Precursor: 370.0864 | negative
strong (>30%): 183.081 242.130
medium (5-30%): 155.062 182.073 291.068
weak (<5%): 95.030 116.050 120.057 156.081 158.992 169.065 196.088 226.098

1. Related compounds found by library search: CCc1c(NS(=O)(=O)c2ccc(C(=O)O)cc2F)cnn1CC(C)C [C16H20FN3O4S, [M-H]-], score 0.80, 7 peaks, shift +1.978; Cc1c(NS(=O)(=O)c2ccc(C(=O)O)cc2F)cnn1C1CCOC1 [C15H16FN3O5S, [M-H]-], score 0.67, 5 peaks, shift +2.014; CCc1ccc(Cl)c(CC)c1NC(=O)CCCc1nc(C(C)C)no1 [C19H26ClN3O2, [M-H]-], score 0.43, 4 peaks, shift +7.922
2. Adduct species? [M-H]-
3. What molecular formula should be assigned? C15H18FN3O5S
4. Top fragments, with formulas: 120.057 C6H6N3-; 95.030 C6H4F-
5. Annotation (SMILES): COCCn1nc(C)c(NS(=O)(=O)c2ccc(C(=O)O)cc2F)c1C
6. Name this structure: 3-fluoro-4-{[1-(2-methoxyethyl)-3,5-dimethyl-1H-pyrazol-4-yl]sulfamoyl}benzoic acid
7. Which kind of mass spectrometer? Bruker timsTOF Pro 2
8. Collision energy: 40 eV
9. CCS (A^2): 177.1
